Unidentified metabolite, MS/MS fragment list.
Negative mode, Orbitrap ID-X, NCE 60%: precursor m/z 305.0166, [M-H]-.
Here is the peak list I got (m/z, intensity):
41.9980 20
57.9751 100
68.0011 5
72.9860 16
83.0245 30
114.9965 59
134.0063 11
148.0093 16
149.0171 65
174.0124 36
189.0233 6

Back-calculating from [M-H]-, 305.0166 + 1.0073 yields a neutral mass of 306.0239 Da.
How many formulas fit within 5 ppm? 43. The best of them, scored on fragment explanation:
C9H8F2N4O4S +1.5 ppm, 100%
C6H13Cl2FN6OS +2.0 ppm, 100%
C12H10N4O2S2 -2.1 ppm, 100%
C14H11ClN2O2S +2.9 ppm, 88%
C13H11N2O3PS +3.5 ppm, 88%
Fragment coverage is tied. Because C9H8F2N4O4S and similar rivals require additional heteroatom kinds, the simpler C12H10N4O2S2 is chosen (-2.1 ppm; RDBE 10).
The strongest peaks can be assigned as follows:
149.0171 C7H5N2S-, loss of C5H4N2O2S
114.9965 C3H3N2OS-, loss of C9H6N2OS
83.0245 C3H3N2O-, loss of C9H6N2OS2
57.9751 CNS-, loss of C11H9N3O2S
41.9980 CNO-, loss of C11H9N3OS2; cyanate
Best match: Cc1nnc(SCC(=O)Nc2nc3ccccc3s2)o1 [C12H10N4O2S2]
